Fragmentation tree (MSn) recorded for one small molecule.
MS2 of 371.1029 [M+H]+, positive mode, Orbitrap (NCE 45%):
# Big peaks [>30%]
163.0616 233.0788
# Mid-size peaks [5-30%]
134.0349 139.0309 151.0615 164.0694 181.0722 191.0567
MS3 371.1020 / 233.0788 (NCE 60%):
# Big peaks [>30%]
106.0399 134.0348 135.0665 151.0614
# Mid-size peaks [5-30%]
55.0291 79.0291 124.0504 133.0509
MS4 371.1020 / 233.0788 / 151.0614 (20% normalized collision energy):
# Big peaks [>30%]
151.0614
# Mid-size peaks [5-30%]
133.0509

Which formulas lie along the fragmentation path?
C17H16ClN6O2+, minus C8H7Cl gives C9H9N6O2+, minus C3H2N2O gives C6H7N4O+
Formula: C17H15ClN6O2
Smiles: o1nc(CCc2ccc(Cl)cc2)nc1Cn1cnc2ncn(C)c2c1=O
